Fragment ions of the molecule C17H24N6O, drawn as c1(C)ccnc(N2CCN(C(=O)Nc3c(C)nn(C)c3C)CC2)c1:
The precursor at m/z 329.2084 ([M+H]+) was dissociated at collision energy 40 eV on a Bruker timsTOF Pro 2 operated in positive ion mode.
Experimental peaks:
	78.034 : 3
	92.050 : 7
	109.076 : 7
	124.088 : 5
	133.040 : 4
	133.076 : 2
	135.092 : 100
	152.082 : 39
	161.046 : 42
	161.108 : 13
	162.104 : 6
	178.133 : 17
	190.072 : 5
	201.088 : 2
	204.113 : 14
	216.116 : 2
	244.120 : 57
CCS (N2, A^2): 174.3
